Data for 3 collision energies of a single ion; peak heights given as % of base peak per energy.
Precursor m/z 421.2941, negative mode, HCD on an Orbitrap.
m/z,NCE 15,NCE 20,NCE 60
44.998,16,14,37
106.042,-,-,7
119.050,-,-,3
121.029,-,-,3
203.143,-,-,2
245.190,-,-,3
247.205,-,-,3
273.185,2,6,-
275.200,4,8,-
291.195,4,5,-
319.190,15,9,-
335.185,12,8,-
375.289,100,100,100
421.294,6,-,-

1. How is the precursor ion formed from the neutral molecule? [M+HCOO]-
2. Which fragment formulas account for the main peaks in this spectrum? 375.289 C24H39O3-; 44.998 CHO2-
3. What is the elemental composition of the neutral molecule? C24H40O3
4. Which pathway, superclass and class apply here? Terpenoids > Steroids > Cholane steroids
5. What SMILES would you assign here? CC(CCC(=O)O)C1CCC2C3CCC4CC(O)CCC4(C)C3CCC12C
6. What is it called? Lithocholic acid
